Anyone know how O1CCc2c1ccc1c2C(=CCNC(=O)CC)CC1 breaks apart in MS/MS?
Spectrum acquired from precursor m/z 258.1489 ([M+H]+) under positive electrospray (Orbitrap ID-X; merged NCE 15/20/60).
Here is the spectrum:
strong (>30%): 185.0960
medium (5-30%): 129.0695 142.0773 157.0645 157.1008 170.0724
weak (<5%): 128.0617 141.0695 152.0616 167.0853 169.0644 258.1490
